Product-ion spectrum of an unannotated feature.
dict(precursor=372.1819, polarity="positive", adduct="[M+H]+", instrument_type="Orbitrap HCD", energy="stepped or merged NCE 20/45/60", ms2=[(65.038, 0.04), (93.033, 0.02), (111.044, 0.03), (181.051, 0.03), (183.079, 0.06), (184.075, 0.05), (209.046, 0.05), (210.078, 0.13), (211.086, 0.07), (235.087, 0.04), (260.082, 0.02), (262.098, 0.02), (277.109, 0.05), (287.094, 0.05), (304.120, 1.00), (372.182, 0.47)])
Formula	C22H21N5O
Smiles	Nc1ncnc2c1c(-c1ccc(Oc3ccccc3)cc1)nn2C1CCCC1
